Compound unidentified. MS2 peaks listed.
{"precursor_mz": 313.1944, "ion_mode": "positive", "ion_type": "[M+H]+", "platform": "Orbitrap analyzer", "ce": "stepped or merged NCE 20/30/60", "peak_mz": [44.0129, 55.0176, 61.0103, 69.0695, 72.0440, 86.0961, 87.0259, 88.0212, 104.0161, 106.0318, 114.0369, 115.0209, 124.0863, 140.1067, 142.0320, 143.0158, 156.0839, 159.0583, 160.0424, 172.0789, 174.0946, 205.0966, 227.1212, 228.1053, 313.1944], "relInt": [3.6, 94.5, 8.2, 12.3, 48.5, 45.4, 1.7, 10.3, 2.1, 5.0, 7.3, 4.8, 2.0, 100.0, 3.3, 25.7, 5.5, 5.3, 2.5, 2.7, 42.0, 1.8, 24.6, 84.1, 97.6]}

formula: C16H28N2O2S
smiles: O=C(CCSCCC(=O)NC1CCCC1)NC1CCCC1
